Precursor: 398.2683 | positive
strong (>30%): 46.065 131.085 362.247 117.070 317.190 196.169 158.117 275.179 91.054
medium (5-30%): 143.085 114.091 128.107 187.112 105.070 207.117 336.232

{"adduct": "[M+H-H2O]+", "candidate_formulas": "C19H38N5O3P (+0.9 ppm), C25H37NO4 (-1.6 ppm), C18H34FN7O3 (+2.1 ppm), C18H37N7O2S (-3.3 ppm); 19 CHNOPSFCl formulas within 5 ppm", "formula": "C25H37NO4", "smiles": "CCNC(=O)CCCC=CCC1C(O)CC(O)C1C=CC(O)CCc1ccccc1", "name": "Bimatoprost", "instrument": "Orbitrap ID-X", "collision_energy": "20% (normalized)"}
